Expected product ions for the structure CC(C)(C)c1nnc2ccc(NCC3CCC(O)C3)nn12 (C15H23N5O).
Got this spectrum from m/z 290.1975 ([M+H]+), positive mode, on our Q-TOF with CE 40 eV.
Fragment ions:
136.0618 [95]
148.0621 [130]
177.1111 [82]
204.1251 [211]
234.1353 [343]
274.1667 [105]
275.1732 [166]
290.1978 [999]
Ion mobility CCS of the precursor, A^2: 173.2
